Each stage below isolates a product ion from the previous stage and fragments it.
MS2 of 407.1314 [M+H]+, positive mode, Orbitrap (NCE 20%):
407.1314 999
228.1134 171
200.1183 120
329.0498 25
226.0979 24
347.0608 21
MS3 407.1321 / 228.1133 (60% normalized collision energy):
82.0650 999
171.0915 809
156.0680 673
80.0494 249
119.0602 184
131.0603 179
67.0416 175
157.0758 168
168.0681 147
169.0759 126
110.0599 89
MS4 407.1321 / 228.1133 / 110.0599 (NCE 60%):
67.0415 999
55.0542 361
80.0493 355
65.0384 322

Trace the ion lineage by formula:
C22H17F2N4O2+, minus C9H3F2NO gives C13H14N3O+, minus C7H6N2 gives C6H8NO+
1. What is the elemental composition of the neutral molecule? C22H16F2N4O2
2. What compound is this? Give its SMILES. C1CC(c2c[nH]c3ncccc23)=CCN1C(=O)C(=O)Nc1c(F)cc(C#C)cc1F
